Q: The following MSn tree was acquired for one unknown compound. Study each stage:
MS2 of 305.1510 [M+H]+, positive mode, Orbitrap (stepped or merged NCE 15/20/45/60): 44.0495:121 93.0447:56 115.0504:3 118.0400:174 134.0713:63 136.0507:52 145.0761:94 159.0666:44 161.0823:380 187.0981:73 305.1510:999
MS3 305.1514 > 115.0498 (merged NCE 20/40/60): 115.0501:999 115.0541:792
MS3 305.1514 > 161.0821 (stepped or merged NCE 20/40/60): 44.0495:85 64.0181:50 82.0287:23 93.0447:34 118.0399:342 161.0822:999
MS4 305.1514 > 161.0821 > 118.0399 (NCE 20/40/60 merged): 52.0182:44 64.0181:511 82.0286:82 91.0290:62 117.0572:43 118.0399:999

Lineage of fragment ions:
C17H17N6+ -(C9H8N2)-> C8H9N4+ -(C2H5N)-> C6H4N3+
Deduce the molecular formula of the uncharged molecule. C17H16N6. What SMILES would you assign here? N#Cc1ccccc1N1CCN(c2ncnc3[nH]ccc23)CC1.
